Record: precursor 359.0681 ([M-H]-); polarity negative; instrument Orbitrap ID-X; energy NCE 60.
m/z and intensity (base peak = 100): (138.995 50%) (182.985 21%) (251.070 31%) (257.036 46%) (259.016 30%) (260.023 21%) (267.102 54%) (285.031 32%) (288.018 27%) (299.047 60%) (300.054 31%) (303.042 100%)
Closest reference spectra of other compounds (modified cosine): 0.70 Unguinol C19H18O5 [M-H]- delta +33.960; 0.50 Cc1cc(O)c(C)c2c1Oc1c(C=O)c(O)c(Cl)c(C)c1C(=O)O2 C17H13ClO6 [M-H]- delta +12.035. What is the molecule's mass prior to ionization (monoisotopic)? 360.0765. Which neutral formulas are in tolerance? C14H26Cl2O2S2 (+0.7 ppm), C11H14F2N8S2 (+0.8 ppm), C23H11F3O (-2.3 ppm), C19H17ClO5 (-3.0 ppm); 72 CHNOPSFCl formulas within 5 ppm. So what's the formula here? C19H17ClO5. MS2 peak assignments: 303.042 C16H12ClO4-; 300.054 C17H13ClO3-; 299.047 C17H12ClO3-; 288.018 C15H9ClO4-; 285.031 C16H10ClO3-; 267.102 C17H15O3-; 259.016 C14H8ClO3-; 138.995 C7H4ClO-. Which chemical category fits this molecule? Phenylpropanoids and polyketides > Depsides and depsidones. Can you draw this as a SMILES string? CC=C(C)c1cc(O)c(C)c2c1Oc1cc(O)c(Cl)c(C)c1C(=O)O2. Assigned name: 2-Chlorounguinol. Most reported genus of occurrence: Aspergillus.
